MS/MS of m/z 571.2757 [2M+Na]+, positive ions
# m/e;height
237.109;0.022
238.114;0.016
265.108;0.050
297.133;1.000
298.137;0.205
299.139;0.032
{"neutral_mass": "274.1430", "formula": "C14H18N4O2", "instrument": "Bruker timsTOF Pro 2", "collision_energy": "40 eV", "ccs": "238.7"}
